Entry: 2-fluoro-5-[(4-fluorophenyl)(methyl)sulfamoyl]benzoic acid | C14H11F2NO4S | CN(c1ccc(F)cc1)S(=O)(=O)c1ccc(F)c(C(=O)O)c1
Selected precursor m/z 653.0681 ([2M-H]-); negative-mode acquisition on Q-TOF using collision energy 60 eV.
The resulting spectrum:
strong (>30%): 124.057 [C7H7FN-] 188.019 [C7H7FNO2S-]
medium (5-30%): 94.023 95.030 [C6H4F-] 157.988 218.079
CCS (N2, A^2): 227.3
